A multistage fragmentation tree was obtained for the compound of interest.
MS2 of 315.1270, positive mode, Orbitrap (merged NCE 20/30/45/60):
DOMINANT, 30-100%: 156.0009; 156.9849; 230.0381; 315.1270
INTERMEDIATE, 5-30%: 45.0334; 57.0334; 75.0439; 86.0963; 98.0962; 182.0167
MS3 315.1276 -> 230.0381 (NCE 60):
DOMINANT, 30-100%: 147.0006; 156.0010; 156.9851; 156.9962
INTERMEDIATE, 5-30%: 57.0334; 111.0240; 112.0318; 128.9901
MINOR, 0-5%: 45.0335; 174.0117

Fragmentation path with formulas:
C15H21ClFN2O2+ -(C5H11N)-> C10H10ClFNO2+
- How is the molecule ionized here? [M+H]+
- What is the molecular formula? C15H20ClFN2O2
- SMILES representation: O=C(NC(CO)CN1CCCCC1)c1cc(F)cc(Cl)c1
